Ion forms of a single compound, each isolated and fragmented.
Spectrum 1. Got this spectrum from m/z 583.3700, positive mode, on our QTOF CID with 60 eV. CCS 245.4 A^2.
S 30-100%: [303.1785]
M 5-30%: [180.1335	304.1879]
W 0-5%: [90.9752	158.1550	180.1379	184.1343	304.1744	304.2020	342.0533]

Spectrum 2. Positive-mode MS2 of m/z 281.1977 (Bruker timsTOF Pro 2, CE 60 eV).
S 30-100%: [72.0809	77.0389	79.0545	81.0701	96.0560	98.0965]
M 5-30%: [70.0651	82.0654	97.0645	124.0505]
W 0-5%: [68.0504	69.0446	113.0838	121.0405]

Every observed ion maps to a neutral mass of 280.1904 from 583.3700 as [2M+Na]+; 280.1904 from 281.1977 as [M+H]+.
Give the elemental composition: C14H24N4O2. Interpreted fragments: from the [M+H]+ precursor, 98.0965 C6H12N+, 96.0560 C4H6N3+, 81.0701 C6H9+, 79.0545 C6H7+, 72.0809 C4H10N+. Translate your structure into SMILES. N(CCC)(CC1CCCCO1)C(=O)Nc1cnn(C)c1.
